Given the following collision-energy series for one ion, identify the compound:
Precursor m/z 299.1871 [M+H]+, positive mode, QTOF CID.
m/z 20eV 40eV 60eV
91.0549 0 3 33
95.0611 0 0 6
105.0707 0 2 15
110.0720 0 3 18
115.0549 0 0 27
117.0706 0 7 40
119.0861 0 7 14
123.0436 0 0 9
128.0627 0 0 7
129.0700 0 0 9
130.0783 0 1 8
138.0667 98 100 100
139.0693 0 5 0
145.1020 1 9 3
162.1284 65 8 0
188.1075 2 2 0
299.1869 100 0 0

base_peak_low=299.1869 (C17H23N4O+); base_peak_high=138.0667 (C6H8N3O+)
1. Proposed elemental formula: C17H22N4O
2. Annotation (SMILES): Cc1cc(NC(=O)N2CCCc3ccccc3CC2)n(C)n1
3. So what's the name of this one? N-(1,3-dimethyl-1H-pyrazol-5-yl)-1,2,3,4,5,6-hexahydro-3-benzazocine-3-carboxamide
